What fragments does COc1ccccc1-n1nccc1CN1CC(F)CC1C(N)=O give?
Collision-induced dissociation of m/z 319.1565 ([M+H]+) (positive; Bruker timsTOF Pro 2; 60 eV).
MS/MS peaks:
(77.039,273)
(91.055,381)
(93.034,257)
(103.054,215)
(104.050,245)
(115.055,675)
(116.053,291)
(117.058,1000)
(120.045,377)
(129.058,197)
(130.066,459)
(132.081,283)
(142.066,245)
(143.064,385)
(144.068,288)
(146.060,343)
(159.092,323)
(160.074,333)
(171.057,318)
Collision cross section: 167.4
